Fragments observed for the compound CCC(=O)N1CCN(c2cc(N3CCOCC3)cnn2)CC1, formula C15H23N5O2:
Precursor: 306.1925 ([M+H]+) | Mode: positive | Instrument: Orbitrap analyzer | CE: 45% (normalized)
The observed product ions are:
large (over 30%)	250.167
medium (5 to 30%)	207.124	306.193	181.109	288.183
small (up to 5%)	233.140	70.065	100.076
